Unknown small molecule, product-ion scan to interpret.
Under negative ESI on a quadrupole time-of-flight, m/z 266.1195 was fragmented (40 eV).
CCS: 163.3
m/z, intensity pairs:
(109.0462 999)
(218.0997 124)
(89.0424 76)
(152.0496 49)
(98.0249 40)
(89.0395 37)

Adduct [M-H]- -> M = 266.1195 + 1.0073 = 267.1268 Da
Taking C14H18FNO3 from the 16 candidates at 10 ppm (-1.1 ppm error, RDBE 6).
Sub-formulas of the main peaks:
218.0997 C13H13FNO-, loss of CH4O2
152.0496 C11H6N-, loss of C3H11FO3
109.0462 C7H6F-, loss of C7H11NO3
98.0249 C4H4NO2-, loss of C10H13FO
89.0395 C7H5-, loss of C7H12FNO3
Spectrum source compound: Cc1ccc(C(=O)NCC2(O)CCOCC2)cc1F, C14H18FNO3.
